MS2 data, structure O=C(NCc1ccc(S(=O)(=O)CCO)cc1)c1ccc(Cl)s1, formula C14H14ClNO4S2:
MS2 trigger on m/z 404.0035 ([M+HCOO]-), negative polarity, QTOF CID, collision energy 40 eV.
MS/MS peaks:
质荷比|相对强度
80.9795|7
80.9824|11
116.9580|100
118.0653|15
118.0692|7
120.0462|10
155.0161|3
159.9636|39
165.9989|7
182.0278|24
182.0325|5
185.0293|25
194.9988|4
210.0232|39
240.0342|35
292.0105|17
327.9870|30
328.0061|7
Ion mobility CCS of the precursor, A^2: 186.6
